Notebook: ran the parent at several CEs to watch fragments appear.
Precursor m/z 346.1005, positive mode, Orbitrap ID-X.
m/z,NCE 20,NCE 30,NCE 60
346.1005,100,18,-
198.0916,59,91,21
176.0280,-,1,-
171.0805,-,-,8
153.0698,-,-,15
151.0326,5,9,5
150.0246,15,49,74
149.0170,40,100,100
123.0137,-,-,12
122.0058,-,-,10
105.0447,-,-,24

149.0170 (C7H5N2S+) becomes the base peak at high energy, while 346.1005 (C20H16N3OS+) holds that role at low energy.
In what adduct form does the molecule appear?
[M+H]+
Major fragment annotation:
198.0916 C13H12NO+, 153.0698 C12H9+, 150.0246 C7H6N2S+, 149.0170 C7H5N2S+, 105.0447 C6H5N2+
Give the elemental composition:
C20H15N3OS
Propose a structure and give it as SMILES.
C(=NNc1nc2ccccc2s1)c1cccc(Oc2ccccc2)c1
